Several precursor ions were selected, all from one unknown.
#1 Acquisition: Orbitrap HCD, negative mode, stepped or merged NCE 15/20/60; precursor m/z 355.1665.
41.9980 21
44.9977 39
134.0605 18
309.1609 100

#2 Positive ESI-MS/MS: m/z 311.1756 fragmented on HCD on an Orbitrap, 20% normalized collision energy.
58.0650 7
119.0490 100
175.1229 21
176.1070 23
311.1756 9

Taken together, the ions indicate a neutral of 310.1683 from 355.1665 as [M+HCOO]-, 310.1683 from 311.1756 as [M+H]+.
Question: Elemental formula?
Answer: C19H22N2O2
Question: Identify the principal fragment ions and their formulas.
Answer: from the [M+HCOO]- precursor, 309.1609 C19H21N2O2-; 134.0605 C8H8NO-; 41.9980 CNO-
Question: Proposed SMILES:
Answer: Cc1ccccc1C(=O)NCC(C)NC(=O)c1ccccc1C
Question: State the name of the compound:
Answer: 2-methyl-N-{1-methyl-2-[(2-methylbenzoyl)amino]ethyl}benzamide
